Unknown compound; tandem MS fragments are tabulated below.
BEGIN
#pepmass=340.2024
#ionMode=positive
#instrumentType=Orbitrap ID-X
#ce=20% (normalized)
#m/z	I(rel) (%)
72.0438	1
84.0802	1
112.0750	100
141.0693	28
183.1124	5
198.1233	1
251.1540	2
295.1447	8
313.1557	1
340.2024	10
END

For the [M+H]+ case the neutral comes to 340.2024 - 1.0073 = 339.1951 Da.
A 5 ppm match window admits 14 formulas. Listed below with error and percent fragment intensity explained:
C11H27FN7O2P +1.0 ppm, 80%
C20H25N3O2 +1.3 ppm, 99%
C10H23F2N9O2 +2.5 ppm, 99%
C12H29N5O4S +3.2 ppm, 90%
C10H26FN9OS -4.1 ppm, 98%
Rather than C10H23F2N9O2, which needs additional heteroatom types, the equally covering C20H25N3O2 is selected (+1.3 ppm, RDBE 10).
What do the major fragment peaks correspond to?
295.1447 C18H19N2O2+, loss of dimethylamine or ethylamine (C2H7N)
183.1124 C9H15N2O2+, loss of C11H11N
141.0693 C11H9+, loss of C9H17N3O2
112.0750 C6H10NO+, loss of C14H16N2O
Structural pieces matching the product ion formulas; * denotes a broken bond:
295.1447 *C(=O)N1CCC(C(=O)NCc2cccc3ccccc23)CC1
183.1124 *C(=O)C1CCN(C(=O)N(C)C)CC1
141.0693 *Cc1cccc2ccccc12
So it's CN(C)C(=O)N1CCC(C(=O)NCc2cccc3ccccc23)CC1, which fits C20H25N3O2.
